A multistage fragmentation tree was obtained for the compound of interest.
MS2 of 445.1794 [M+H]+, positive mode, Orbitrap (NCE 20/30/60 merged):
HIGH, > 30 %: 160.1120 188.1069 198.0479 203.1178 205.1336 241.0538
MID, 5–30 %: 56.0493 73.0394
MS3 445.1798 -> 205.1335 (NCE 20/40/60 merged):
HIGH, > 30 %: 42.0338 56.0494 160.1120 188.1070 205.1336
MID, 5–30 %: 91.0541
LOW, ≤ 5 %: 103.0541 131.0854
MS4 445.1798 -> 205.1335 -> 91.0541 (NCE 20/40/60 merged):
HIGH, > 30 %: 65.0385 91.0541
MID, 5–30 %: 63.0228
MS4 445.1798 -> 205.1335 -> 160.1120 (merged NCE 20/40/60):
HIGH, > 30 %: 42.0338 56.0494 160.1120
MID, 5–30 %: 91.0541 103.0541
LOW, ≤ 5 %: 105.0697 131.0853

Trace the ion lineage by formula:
C23H27ClFN4O2+ -(C11H10ClFN2O)-> C12H17N2O+ -(C5H10N2O)-> C7H7+
C23H27ClFN4O2+ -(C11H10ClFN2O)-> C12H17N2O+ -(CH3NO)-> C11H14N+
What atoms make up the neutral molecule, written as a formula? C23H26ClFN4O2. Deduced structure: NC(=O)C1(c2ccccc2)CCN(C(=O)NC2CCN(c3ccc(Cl)c(F)c3)C2)CC1.
